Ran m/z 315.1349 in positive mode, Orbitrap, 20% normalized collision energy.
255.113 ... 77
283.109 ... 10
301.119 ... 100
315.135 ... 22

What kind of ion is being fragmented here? [M+H]+. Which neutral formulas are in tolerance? C14H25ClF2OS (-2.1 ppm), C17H18N2O4 (+3.1 ppm), C11H20F2N2O6 (-4.2 ppm); 22 CHNOPSFCl formulas within 5 ppm. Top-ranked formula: C17H18N2O4. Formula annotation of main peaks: 301.119 C16H17N2O4+; 283.109 C16H15N2O3+; 255.113 C15H15N2O2+. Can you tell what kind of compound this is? Indoles and derivatives / Pyridoindoles. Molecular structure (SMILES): CCc1c(C(=O)OC)ncc2[nH]c3cc(OC)c(OC)cc3c12. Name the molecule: DMCM.
